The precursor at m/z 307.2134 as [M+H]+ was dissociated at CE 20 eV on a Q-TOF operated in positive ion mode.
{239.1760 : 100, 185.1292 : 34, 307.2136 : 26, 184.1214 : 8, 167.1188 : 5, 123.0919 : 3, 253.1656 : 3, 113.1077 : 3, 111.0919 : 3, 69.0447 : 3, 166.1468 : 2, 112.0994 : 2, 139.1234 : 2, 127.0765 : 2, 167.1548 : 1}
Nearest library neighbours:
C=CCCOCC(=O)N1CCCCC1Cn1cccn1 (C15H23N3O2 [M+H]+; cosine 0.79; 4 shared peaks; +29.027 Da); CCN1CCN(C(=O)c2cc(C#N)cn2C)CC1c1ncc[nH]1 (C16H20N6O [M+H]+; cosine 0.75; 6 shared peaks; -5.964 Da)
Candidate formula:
C16H26N4O2
List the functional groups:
amide; tertiary amine; piperazine; imidazole
Deduced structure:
C1C(c2ncc[nH]2)N(CC)CCN1C(=O)C(C)OCC1CC1
What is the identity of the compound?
2-(cyclopropylmethoxy)-1-[4-ethyl-3-(1H-imidazol-2-yl)piperazin-1-yl]propan-1-one
